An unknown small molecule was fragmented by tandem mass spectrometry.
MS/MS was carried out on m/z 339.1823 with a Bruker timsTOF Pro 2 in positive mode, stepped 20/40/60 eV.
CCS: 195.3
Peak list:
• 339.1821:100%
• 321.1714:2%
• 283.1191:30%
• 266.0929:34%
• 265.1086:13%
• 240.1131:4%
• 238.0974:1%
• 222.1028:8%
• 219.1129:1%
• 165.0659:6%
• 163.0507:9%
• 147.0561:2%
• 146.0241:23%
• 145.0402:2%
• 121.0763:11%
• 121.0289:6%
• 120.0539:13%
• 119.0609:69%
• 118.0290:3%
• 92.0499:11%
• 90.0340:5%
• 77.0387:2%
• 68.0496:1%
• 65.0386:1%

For [M+H]+ the neutral molecule weighs 339.1823 - 1.0073 = 338.1750.
Within 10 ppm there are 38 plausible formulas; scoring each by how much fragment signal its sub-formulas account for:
C12H22N10S +0.2 ppm, 79%
C16H23FN4O3 -1.2 ppm, 60%
C19H22N4O2 +2.2 ppm, 95%
C14H23ClN8 +4.7 ppm, 74%
C12H19FN10O +6.8 ppm, 64%
The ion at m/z 222.1028 discriminates the candidates: C19H22N4O2 gives C14H12N3+, while C12H22N10S offers no subformula.
We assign C19H22N4O2, which fits the MS/MS peaks best (+2.2 ppm; RDBE = 11).
Explaining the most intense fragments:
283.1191 C15H15N4O2+, loss of C4H8
266.0929 C15H12N3O2+, loss of C4H11N
146.0241 C8H4NO2+, loss of C11H19N3
120.0539 C6H6N3+, loss of C13H17NO2
119.0609 C7H7N2+, loss of C12H16N2O2
In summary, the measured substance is CCC(C)NC(=O)c1ccc(NC(=O)c2ccnc(C3CC3)n2)cc1, of composition C19H22N4O2.
